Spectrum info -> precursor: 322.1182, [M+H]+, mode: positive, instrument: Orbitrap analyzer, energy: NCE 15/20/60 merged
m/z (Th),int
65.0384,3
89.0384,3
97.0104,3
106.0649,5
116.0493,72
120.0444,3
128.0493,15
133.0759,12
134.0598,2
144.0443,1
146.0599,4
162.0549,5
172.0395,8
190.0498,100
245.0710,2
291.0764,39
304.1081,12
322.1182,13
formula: C18H15N3O3
smiles: CNC(=O)c1cccc(NC(=O)c2cc3ccccc3[nH]c2=O)c1
